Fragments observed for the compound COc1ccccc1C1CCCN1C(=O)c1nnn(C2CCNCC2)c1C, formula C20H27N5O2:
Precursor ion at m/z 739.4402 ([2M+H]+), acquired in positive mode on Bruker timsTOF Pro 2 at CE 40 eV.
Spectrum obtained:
370.2240:999 262.1651:225 287.1522:63 84.0820:53
Collision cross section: 274.8
